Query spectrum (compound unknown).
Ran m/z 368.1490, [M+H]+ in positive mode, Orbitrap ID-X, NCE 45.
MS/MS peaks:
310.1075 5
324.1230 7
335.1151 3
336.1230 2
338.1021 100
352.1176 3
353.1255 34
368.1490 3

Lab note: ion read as [M+H]+, so M = 368.1490 - 1.0073 = 367.1417 Da.
Searched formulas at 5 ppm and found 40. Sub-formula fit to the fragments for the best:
C13H22F5NO5 -0.2 ppm, 100%
C11H19F2N7O5 +0.4 ppm, 100%
C21H21NO5 -0.7 ppm, 100%
C13H25N3O7S +1.1 ppm, 100%
Fragment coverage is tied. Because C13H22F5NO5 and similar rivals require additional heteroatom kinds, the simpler C21H21NO5 is chosen (-0.7 ppm; RDBE 12).
With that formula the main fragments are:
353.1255 C20H19NO5+, loss of a methyl radical (CH3)
338.1021 C19H16NO5+, loss of C2H6
335.1151 C20H17NO4+, loss of CH5O
324.1230 C19H18NO4+, loss of C2H4O
310.1075 C18H16NO4+, loss of C3H6O
Name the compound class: Organoheterocyclic compounds / Isoquinolines and derivatives
Name: Oxypalmatine; Formula: C21H21NO5; SMILES: COc1cc2c(cc1OC)-c1cc3ccc(OC)c(OC)c3c(=O)n1CC2
